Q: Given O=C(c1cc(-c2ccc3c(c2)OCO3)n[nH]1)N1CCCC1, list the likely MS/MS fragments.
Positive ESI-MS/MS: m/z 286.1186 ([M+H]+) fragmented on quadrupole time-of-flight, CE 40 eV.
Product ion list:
WEAK [below 5%]: m/z 187.0506, 159.0442, 101.0394, 233.0552, 129.0347
MEDIUM [5-30%]: m/z 157.0289
STRONG [above 30% of base peak]: m/z 215.0454, 160.0398
CCS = 257.1
